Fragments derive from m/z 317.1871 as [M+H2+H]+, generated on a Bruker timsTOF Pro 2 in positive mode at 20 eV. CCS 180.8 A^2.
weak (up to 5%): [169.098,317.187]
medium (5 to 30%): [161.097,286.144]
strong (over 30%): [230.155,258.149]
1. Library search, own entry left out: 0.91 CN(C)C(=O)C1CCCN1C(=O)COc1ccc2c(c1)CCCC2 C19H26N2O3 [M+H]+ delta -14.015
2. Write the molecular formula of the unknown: C18H22N2O3
3. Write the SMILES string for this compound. COc1ccc(CN2CC(OC)CC2C(N)=O)c2ccccc12
4. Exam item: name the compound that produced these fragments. (2S,4S)-4-methoxy-1-[(4-methoxynaphthalen-1-yl)methyl]pyrrolidine-2-carboxamide
